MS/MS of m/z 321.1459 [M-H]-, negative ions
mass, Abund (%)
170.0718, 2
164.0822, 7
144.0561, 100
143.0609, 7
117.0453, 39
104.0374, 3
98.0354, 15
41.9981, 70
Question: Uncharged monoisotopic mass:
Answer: 322.1542
Question: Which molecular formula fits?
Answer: C17H18N6O
Question: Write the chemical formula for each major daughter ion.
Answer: 164.0822 C8H10N3O-; 144.0561 C8H6N3-; 143.0609 C9H7N2-; 98.0354 C3H4N3O-; 41.9981 CNO-
Question: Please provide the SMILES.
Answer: O=c1[nH]nc(C2C(C3CC3)CCN2c2ncnc3ccccc23)[nH]1
Question: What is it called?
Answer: 3-[3-cyclopropyl-1-(quinazolin-4-yl)pyrrolidin-2-yl]-4,5-dihydro-1H-1,2,4-triazol-5-one
Question: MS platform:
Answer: Orbitrap ID-X
Question: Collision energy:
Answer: NCE 60%
